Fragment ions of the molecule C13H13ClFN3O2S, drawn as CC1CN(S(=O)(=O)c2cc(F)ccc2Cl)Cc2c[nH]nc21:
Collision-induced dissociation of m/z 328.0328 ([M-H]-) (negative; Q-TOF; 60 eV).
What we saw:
dominant, over 30%	107.062 [C6H7N2-]
intermediate, 5 to 30%	77.966 [NO2S-] 134.072 [C7H8N3-]
minor, up to 5%	151.006 118.042
CCS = 167.0
